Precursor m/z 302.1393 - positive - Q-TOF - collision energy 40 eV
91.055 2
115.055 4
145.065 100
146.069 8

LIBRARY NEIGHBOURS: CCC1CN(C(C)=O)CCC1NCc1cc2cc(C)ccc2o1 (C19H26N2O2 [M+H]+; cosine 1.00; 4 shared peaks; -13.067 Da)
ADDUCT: [M+H]+
CANDIDATE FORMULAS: C11H25Cl2N3O2 (-1.2 ppm), C8H21FN5O4P (+1.7 ppm), C17H19NO4 (+2.0 ppm), C18H15N5 (-2.4 ppm), C12H19F4NO3 (+6.4 ppm); 32 CHNOPSFCl formulas within 10 ppm
FORMULA: C17H19NO4
GROUPS: carboxylic acid, tertiary amine, benzene ring, pyrrolidine, furan
SMILES: c1(CN2CC3COCC3(C(=O)O)C2)cc2cc(C)ccc2o1
